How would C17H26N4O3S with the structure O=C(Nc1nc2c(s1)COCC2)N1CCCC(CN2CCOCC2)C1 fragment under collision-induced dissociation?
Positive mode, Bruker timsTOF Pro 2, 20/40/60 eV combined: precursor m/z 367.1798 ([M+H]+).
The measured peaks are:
strong (>30%): 153.0125 183.0233 185.1650 367.1807
medium (5-30%): 98.0963 100.0761
weak (<5%): 155.0084 185.0171
